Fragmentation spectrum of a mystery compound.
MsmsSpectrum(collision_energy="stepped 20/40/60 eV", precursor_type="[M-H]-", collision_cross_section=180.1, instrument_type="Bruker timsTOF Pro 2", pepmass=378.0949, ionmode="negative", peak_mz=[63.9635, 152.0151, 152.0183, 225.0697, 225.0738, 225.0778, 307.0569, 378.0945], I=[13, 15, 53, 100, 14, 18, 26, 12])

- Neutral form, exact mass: 379.1024
- Assign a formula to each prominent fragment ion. 307.0569 C14H15N2O2S2-, 225.0697 C10H13N2O2S-, 152.0183 C7H6NOS-
- Elemental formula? C17H21N3O3S2
- rdbe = 9
- What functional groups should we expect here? amide; sulfonamide; pyridine; thiophene
- Output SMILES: CC(=O)NCc1ccc(S(=O)(=O)N(C2CC2)C(C)c2ccccn2)s1
